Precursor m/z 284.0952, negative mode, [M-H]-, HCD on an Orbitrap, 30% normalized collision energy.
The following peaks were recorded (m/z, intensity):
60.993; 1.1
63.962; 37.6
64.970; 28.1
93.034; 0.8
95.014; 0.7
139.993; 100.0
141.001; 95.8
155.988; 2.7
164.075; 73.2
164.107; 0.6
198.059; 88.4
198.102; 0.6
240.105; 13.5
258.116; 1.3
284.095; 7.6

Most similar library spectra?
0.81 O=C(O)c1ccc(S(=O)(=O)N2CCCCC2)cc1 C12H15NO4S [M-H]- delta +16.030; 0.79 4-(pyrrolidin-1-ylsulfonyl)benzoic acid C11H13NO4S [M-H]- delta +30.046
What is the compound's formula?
C13H19NO4S
Loss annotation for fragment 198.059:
C4H6O2
Write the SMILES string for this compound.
CCCN(CCC)S(=O)(=O)c1ccc(C(=O)O)cc1
Name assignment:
probenecid
